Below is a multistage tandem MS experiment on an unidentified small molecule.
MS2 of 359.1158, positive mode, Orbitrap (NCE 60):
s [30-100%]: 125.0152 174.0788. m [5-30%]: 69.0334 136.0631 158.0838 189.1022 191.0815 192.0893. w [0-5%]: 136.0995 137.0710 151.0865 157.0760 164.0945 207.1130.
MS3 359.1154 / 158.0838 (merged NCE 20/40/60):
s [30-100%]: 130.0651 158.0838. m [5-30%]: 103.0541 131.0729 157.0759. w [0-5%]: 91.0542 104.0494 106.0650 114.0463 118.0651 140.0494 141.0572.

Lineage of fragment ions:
C19H20ClN2O3+, minus C9H10ClO3 gives C10H10N2+
Adduct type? [M+H]+. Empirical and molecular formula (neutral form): C19H19ClN2O3. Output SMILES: COc1ccc(NC(=O)Cc2ccc(Cl)cc2)cc1N1CCCC1=O.
